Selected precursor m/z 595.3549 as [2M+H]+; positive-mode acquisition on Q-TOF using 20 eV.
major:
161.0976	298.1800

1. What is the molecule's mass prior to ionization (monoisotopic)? 297.1729
2. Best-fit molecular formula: C19H23NO2
3. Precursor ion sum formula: C38H47N2O4+
4. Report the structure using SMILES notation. CC1(C)Cc2cc(CNCc3cccc(CO)c3)ccc2O1
